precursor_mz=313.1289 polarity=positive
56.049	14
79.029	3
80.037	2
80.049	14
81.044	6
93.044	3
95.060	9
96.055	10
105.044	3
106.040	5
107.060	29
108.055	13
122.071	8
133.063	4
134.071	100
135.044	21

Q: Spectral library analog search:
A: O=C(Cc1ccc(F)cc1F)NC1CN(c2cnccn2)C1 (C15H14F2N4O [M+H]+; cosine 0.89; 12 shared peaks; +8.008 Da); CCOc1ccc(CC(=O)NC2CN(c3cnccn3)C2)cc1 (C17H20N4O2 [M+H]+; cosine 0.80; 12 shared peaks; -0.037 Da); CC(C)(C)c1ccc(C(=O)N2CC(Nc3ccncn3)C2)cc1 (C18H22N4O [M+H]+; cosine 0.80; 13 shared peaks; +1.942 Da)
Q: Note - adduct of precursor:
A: [M+H]+
Q: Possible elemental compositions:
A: C14H18F2N4S (-1.3 ppm), C10H17N8O2P (+1.3 ppm), C16H16N4O3 (-2.0 ppm), C15H24Cl2F2 (-2.2 ppm); 22 CHNOPSFCl formulas within 5 ppm
Q: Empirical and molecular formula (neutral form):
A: C16H16N4O3
Q: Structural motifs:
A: amide, benzene ring, pyrimidine
Q: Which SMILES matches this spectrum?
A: N(c1ccncn1)C1CN(C(=O)Cc2ccc3c(c2)OCO3)C1
Q: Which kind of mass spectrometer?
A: Orbitrap ID-X
Q: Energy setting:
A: 60% (normalized)
